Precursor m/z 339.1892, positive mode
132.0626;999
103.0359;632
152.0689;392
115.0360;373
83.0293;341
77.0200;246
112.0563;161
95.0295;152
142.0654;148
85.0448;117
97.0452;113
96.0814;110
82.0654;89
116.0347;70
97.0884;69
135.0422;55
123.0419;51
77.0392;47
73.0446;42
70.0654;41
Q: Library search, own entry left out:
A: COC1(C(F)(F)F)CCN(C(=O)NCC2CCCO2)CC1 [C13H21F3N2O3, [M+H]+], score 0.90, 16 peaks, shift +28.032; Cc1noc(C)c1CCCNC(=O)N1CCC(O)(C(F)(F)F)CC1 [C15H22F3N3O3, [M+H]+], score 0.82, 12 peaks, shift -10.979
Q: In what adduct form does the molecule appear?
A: [M+H]+
Q: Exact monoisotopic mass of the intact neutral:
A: 338.1817
Q: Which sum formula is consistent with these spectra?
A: C15H25F3N2O3
Q: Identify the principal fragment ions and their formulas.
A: 152.0689 C6H9F3N+, 132.0626 C6H8F2N+, 115.0360 C3H6F3O+, 103.0359 C5H5F2+, 97.0884 C6H11N+, 96.0814 C6H10N+, 82.0654 C5H8N+, 77.0200 C3H3F2+
Q: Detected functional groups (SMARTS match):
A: methoxy, urea, piperidine, trifluoromethyl
Q: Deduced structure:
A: COC1(C(F)(F)F)CCN(C(=O)NCCC2CCOCC2)CC1
Q: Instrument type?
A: Bruker timsTOF Pro 2
Q: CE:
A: 60 eV
Q: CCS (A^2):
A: 175.1
